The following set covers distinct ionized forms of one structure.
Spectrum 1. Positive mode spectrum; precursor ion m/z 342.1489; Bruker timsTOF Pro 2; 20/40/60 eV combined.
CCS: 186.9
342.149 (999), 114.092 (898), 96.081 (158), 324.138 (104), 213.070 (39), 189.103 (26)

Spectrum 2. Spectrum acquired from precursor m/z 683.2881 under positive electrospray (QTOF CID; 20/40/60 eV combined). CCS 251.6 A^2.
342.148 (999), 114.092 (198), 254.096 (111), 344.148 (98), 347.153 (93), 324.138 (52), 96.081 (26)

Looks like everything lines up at 341.1416 from 342.1489 as [M+H]+; 341.1404 from 683.2881 as [2M+H]+ neutral.
FORMULA: C15H23N3O4S
FRAGMENTS: from the [M+H]+ precursor, 324.138 C15H22N3O3S+, 213.070 C9H13N2O2S+, 114.092 C6H12NO+, 96.081 C6H10N+
SMILES: Cc1cc(S(N)(=O)=O)cc(NC(=O)CN2CCC(O)CC2)c1C
